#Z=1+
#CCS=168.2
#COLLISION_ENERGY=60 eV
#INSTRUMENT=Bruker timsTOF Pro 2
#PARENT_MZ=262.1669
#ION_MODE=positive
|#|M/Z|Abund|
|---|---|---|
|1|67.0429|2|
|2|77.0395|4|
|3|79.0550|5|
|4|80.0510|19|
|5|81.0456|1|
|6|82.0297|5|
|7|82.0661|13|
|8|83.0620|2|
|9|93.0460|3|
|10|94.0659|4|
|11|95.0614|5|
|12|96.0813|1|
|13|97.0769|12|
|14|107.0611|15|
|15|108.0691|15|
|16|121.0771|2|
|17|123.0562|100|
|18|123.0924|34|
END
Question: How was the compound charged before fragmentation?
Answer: [M+H]+
Question: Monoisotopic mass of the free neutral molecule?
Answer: 261.1590
Question: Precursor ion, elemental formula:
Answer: C13H20N5O+
Question: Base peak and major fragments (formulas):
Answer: 123.0924 C7H11N2+, 123.0562 C6H7N2O+, 108.0691 C6H8N2+, 107.0611 C6H7N2+, 80.0510 C5H6N+
Question: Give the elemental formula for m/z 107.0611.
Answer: C6H7N2+
Question: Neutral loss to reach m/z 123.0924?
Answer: C6H9N3O
Question: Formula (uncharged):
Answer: C13H19N5O
Question: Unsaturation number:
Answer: 7
Question: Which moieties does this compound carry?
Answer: amide, pyrazole
Question: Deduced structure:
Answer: n1(C)ncc(C(=O)NC(C)c2cnn(C)c2C)c1C
